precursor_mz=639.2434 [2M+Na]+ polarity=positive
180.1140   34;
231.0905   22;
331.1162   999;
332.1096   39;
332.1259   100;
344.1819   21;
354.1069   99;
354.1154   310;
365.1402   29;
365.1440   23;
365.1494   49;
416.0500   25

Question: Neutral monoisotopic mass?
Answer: 308.1273
Question: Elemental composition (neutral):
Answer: C17H16N4O2
Question: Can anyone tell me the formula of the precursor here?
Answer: C34H32N8NaO4+
Question: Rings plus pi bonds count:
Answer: 12
Question: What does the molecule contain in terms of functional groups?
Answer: amide; benzene ring; pyridine
Question: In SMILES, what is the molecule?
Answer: CNC(=O)Cc1noc(-c2cc(C3CC3)nc3ccccc23)n1
Question: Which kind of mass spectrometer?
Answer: Bruker timsTOF Pro 2
Question: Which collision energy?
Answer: 20 eV
Question: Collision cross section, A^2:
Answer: 240.7
